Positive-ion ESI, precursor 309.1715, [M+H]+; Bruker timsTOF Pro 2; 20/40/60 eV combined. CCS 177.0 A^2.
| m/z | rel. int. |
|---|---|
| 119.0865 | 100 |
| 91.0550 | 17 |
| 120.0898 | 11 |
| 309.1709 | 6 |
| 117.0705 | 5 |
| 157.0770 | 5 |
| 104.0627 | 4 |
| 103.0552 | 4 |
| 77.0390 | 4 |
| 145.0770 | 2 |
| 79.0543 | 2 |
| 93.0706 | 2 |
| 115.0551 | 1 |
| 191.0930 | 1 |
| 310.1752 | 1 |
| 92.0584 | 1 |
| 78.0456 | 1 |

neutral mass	308.1637
formula	C18H20N4O
fragments	119.0865 C9H11+, 117.0705 C9H9+, 91.0550 C7H7+
diagnostic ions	91.0550 = benzyl/tropylium; 77.0390 = phenyl
smiles	Cc1ccc(CNc2ccc(-n3cc(CO)nn3)cc2)c(C)c1
